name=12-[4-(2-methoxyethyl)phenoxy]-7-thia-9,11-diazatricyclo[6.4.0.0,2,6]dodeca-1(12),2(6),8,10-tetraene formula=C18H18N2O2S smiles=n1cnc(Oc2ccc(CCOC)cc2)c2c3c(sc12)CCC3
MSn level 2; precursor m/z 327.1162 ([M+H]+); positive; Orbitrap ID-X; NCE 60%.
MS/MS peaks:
m/z	Intensität [%]
103.054	26
104.049	32
121.065	63
138.037	18
148.021	17
150.037	21
166.032	34
175.032	100
